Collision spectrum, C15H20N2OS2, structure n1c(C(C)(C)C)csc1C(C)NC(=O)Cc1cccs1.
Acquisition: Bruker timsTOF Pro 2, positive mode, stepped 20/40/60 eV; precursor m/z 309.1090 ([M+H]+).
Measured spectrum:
97.0119 3 C5H5S+
112.0227 3 C5H6NS+
138.0382 6 C7H8NS+
152.0540 28 C8H10NS+
153.0614 26 C8H11NS+
168.0854 100 C9H14NS+
309.1096 33 C15H21N2OS2+
